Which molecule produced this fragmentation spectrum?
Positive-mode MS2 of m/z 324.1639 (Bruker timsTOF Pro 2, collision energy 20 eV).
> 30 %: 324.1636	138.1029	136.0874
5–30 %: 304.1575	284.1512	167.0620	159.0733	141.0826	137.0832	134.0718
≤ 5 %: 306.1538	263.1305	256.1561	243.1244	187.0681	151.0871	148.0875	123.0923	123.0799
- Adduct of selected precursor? [M+H]+
- What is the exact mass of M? 323.1558
- Formula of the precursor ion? C15H20F2N5O+
- Label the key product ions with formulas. 284.1512 C15H18N5O+, 159.0733 C7H9F2N2+, 141.0826 C7H10FN2+, 138.1029 C7H12N3+, 136.0874 C7H10N3+
- Give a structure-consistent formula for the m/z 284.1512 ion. C15H18N5O+
- Which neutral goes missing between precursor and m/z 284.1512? F2H2
- Predicted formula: C15H19F2N5O
- Rings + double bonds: 8
- Moieties: amide; aniline nitrogen; pyridine; pyrazole
- SMILES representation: Cc1nn(C(F)F)c(C)c1CC(=O)Nc1cccnc1N(C)C
